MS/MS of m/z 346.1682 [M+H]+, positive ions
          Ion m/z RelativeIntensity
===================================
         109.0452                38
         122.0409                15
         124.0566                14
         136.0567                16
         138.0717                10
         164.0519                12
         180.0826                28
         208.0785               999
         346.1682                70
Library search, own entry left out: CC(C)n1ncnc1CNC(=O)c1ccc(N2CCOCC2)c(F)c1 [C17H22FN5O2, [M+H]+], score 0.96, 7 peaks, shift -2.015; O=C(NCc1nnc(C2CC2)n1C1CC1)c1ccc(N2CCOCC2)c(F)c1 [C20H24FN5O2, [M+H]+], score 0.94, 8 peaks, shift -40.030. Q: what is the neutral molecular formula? C17H20FN5O2. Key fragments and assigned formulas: 208.0785 C11H11FNO2+, 109.0452 C7H6F+. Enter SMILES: c1(F)cc(C(=O)NCc2nc(C3CC3)n[nH]2)ccc1N1CCOCC1. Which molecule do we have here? N-[(3-cyclopropyl-1H-1,2,4-triazol-5-yl)methyl]-3-fluoro-4-(morpholin-4-yl)benzamide. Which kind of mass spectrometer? Bruker timsTOF Pro 2. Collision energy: 20/40/60 eV combined. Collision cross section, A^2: 190.9.
